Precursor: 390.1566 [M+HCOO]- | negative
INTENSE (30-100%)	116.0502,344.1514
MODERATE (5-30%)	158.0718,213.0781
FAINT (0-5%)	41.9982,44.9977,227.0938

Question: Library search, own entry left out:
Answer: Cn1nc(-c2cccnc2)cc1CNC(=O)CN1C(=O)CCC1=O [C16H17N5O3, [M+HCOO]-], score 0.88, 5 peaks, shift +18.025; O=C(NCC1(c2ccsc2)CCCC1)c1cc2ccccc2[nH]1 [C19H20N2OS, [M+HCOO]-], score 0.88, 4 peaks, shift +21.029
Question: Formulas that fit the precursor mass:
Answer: C20H19N5O (-1.6 ppm), C10H25FN5O5P (+1.9 ppm), C13H25F2NO7 (-4.4 ppm), C14H24ClN5O3 (+4.7 ppm); 24 CHNOPSFCl formulas within 5 ppm
Question: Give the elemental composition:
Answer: C20H19N5O
Question: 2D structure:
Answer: Cn1nccc1-c1ccc(CNC(=O)Cn2ccc3ccccc32)cn1
Question: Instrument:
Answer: Orbitrap ID-X, MSn scans merged into one pseudo-MS2
Question: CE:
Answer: merged NCE 15/20/40/60
